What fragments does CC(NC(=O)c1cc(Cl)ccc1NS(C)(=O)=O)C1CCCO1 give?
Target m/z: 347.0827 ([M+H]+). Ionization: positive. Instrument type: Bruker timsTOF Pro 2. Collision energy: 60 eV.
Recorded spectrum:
strong (>30%): 154.005 [C7H5ClNO+] 152.998 138.011 [C7H5ClN+] 125.003 126.011 [C6H5ClN+] 139.018
medium (5-30%): 125.987 90.034 [C6H4N+] 98.072 [C6H10O+] 181.017
CCS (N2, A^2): 172.8
